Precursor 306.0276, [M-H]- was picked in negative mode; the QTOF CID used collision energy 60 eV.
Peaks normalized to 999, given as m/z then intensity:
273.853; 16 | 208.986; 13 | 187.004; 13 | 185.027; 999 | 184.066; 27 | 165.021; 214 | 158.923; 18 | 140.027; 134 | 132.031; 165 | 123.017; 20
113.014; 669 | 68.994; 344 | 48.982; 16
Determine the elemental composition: C9H8F3N5O2S. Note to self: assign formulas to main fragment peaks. 68.994 CF3-. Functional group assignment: amide; trifluoromethyl. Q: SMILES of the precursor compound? O=C(CNc1nnc(-c2ccon2)s1)NCC(F)(F)F.
